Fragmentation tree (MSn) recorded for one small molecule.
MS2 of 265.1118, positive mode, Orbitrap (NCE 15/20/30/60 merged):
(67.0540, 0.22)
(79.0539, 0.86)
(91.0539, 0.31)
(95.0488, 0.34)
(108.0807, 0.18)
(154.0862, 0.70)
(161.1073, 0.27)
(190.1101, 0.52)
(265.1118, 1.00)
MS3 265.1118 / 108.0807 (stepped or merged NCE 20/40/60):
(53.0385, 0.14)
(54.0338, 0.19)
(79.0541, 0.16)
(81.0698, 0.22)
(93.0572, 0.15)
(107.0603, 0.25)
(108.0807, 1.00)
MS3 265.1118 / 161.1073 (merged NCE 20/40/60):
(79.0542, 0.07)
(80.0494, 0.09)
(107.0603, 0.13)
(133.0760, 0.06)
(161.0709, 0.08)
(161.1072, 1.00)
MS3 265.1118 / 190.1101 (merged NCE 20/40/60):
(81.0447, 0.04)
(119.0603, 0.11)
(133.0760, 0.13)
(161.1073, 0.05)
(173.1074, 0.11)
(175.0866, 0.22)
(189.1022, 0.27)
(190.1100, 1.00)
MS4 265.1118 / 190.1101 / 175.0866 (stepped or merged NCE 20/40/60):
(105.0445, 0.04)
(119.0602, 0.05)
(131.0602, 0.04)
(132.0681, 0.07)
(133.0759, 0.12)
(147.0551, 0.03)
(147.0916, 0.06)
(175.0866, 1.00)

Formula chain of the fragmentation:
C12H17N4OS+, minus C5H7N3OS gives C7H10N+
Q: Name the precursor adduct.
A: [M+H]+
Q: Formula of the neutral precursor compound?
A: C12H16N4OS
Q: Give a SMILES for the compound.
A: CSCc1cn(Cc2noc3c2CCCC3)nn1
